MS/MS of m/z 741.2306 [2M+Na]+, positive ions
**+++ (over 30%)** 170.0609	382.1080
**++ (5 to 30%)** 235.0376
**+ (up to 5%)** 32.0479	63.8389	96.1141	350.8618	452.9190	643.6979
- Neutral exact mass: 359.1191
- Which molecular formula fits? C19H21NO4S
- 2D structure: CC1(C)CN(C(=O)c2cc(Oc3ccccc3)ccc2O)CCS1=O
- Known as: 4-(2-hydroxy-5-phenoxybenzoyl)-2,2-dimethyl-1lambda4-thiomorpholin-1-one
- MS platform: Bruker timsTOF Pro 2
- Collision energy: 60 eV
